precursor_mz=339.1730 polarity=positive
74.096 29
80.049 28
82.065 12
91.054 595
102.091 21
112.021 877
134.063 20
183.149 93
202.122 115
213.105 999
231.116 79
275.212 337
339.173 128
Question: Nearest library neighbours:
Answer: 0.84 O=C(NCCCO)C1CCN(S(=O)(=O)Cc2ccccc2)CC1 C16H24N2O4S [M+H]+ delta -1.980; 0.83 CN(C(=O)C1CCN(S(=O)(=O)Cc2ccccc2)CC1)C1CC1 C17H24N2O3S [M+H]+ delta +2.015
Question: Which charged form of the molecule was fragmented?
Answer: [M+H]+
Question: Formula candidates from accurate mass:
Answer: C11H27N6O2PS (+1.0 ppm), C17H26N2O3S (-2.0 ppm), C19H27ClO3 (+2.5 ppm), C17H24ClFN4 (-4.8 ppm); 21 CHNOPSFCl formulas within 5 ppm
Question: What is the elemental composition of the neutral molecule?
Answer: C17H26N2O3S
Question: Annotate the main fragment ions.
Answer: 231.116 C10H19N2O2S+, 213.105 C10H17N2OS+, 183.149 C10H19N2O+, 112.021 C5H6NS+, 91.054 C7H7+
Question: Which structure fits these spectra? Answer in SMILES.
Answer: C1CN(S(=O)(=O)Cc2ccccc2)CCC1C(=O)N(CC)CC
Question: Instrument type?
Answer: Orbitrap ID-X
Question: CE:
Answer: NCE 20%
